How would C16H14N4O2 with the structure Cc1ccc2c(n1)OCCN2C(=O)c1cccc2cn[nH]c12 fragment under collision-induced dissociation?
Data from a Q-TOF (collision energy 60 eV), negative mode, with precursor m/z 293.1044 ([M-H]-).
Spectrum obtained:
MAJOR (above 30% of base peak): 108.0458 [C6H6NO-] 117.0460 [C7H5N2-] 123.0558 [C6H7N2O-] 133.0408 [C7H5N2O-] 149.0715 [C8H9N2O-]
MODERATE (5-30%): 116.0373 [C7H4N2-] 122.0472 [C6H6N2O-] 122.0598 [C7H8NO-] 147.0561 [C8H7N2O-]
MINOR (below 5%): 66.0335 [C4H4N-] 80.0502 [C5H6N-] 90.0349 [C6H4N-] 91.0286 [C5H3N2-] 106.0656 [C7H8N-] 115.0296 [C7H3N2-] 118.0169 [C6H2N2O-] 121.0398 [C6H5N2O-] 142.0423 [C8H4N3-] 146.0737 233.0846
CCS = 167.9
